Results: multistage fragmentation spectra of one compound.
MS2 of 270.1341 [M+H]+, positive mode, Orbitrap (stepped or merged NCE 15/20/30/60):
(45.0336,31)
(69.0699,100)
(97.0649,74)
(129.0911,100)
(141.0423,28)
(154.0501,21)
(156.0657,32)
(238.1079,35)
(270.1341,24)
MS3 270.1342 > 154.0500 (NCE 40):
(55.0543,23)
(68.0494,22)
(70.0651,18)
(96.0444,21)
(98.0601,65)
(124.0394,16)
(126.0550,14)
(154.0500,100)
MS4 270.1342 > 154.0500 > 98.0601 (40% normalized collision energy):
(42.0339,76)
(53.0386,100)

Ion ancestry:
C13H20NO5+ -(C6H12O2)-> C7H8NO3+ -(C2O2)-> C5H8NO+
Formula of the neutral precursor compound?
C13H19NO5
Assign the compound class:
Hydropyridines
Connectivity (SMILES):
COC(O)(CC(C)C)C1Oc2cc(C)[nH]c(=O)c2O1
